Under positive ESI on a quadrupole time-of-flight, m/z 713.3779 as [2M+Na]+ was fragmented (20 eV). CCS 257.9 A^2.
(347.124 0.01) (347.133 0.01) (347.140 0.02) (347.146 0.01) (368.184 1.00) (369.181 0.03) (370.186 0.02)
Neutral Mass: 345.1940
Formula: C20H27NO4
